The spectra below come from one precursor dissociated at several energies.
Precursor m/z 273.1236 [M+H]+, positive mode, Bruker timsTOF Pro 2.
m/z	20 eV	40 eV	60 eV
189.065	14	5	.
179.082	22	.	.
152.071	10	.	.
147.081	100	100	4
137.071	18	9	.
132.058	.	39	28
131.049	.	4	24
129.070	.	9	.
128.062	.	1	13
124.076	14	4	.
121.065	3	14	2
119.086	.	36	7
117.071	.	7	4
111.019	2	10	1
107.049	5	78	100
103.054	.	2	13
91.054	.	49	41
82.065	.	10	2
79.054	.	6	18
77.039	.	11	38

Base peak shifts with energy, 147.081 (C10H11O+) first, then 107.049 (C7H7O+) at the top of the ramp.
FRAGMENTS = 179.082 C9H11N2O2+, 147.081 C10H11O+, 137.071 C7H9N2O+, 132.058 C9H8O+, 131.049 C9H7O+, 128.062 C10H8+, 121.065 C8H9O+, 119.086 C9H11+
FORMULA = C15H16N2O3
SMILES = O=C(CC(c1ccc(O)cc1)C1CC1)Nc1cnoc1
